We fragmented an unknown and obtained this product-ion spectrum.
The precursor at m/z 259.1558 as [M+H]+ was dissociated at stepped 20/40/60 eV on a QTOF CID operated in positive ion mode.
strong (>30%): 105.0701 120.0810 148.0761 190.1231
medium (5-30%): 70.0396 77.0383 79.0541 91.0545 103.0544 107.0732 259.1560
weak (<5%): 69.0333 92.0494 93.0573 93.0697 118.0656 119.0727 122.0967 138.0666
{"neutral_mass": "258.1481", "precursor_ion": "C14H19N4O+", "fragments": "190.1231 C12H16NO+, 148.0761 C9H10NO+, 120.0810 C8H10N+", "diagnostic_ions": "77.0383 = phenyl", "formula": "C14H18N4O", "rdbe": "8", "groups": "amide; benzene ring", "smiles": "Cc1ccc(NC(=O)CC(C)n2cncn2)c(C)c1"}
